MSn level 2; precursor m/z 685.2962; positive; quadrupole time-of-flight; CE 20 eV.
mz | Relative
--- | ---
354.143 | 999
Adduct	[2M+Na]+
Formula	C17H21N3O4
Fragments	354.143 C17H21N3NaO4+
Rdbe	9
